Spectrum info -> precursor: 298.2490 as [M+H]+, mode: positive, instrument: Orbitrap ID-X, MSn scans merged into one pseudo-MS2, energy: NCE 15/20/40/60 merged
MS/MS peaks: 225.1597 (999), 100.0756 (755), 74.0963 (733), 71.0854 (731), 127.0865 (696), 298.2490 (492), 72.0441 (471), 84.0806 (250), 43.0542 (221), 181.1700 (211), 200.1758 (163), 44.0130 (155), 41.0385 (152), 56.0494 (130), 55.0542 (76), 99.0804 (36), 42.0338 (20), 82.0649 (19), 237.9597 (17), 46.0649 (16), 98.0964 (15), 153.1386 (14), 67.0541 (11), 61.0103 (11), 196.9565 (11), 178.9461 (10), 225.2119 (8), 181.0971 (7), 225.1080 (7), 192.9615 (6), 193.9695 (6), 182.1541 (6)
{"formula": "C16H31N3O2", "smiles": "O=C(C(CC)CC)N1CCC(NC(=O)N(CC)CC)CC1"}
